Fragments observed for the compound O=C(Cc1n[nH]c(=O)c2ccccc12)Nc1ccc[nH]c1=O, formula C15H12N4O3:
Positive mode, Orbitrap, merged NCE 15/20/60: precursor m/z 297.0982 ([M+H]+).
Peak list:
tall, >30%: 103.0538, 111.0551 [C5H7N2O+], 187.0503 [C10H7N2O2+]
medium, 5-30%: 95.0488, 131.0488, 131.0601 [C8H7N2+], 159.0549 [C9H7N2O+]
short, <5%: 93.0444 [C5H5N2+], 104.0491, 132.0441, 297.0987 [C15H13N4O3+]
